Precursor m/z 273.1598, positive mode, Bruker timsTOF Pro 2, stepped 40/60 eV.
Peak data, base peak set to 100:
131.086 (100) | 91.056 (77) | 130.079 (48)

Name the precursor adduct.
[M+H]+
Report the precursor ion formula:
C16H21N2O2+
Assign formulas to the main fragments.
131.086 C10H11+; 130.079 C10H10+
How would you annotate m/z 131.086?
C10H11+
What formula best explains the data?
C16H20N2O2
Unsaturation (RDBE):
8
Does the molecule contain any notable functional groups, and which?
amide; lactam; benzene ring
Write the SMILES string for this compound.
C1(C(=O)NCc2ccc(C3CC3)cc2)CCCC(=O)N1
